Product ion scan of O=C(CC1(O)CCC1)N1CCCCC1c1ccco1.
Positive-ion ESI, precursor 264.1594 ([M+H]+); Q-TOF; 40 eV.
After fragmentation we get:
m/z (Th)	Intensity	Ion
77.0386	0.274	C6H5+
79.0543	0.646	C6H7+
81.0334	1.000	C5H5O+
84.0809	0.501	C5H10N+
91.0543	0.285	C7H7+
105.0702	0.255	C8H9+
107.0498	0.379	C7H7O+
107.0860	0.175	C8H11+
115.0548	0.243	C9H7+
117.0699	0.216	C9H9+
135.0812	0.451	C9H11O+
150.0919	0.210	C9H12NO+
